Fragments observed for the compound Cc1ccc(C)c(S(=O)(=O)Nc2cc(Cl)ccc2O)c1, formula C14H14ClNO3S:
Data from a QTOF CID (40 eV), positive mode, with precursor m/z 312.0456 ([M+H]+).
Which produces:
<Mz>77.038 97.028 103.055 105.070 143.014 152.059</Mz>
<i>16 44 13 54 100 35</i>
<ion>"C6H5+" "" "C8H7+" "C8H9+" "" ""</ion>
CCS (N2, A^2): 169.0
